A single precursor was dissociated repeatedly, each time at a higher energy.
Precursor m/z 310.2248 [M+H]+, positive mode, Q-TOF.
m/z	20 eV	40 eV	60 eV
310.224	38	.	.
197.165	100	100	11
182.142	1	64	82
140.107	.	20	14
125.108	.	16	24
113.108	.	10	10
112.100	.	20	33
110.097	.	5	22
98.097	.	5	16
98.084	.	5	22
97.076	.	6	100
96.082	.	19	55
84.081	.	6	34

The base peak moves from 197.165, C11H21N2O+, at the lowest energy to 97.076, C5H9N2+, at the highest.
Q: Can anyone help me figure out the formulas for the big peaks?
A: 197.165 C11H21N2O+, 182.142 C8H16N5+, 140.107 C8H14NO+, 125.108 C7H13N2+, 113.108 C6H13N2+, 112.100 C6H12N2+, 110.097 C7H12N+, 98.097 C6H12N+
Q: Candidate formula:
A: C15H27N5O2
Q: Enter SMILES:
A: o1nc(N(C)C)nc1CN1CCN(C2CCOCC2)CC1C
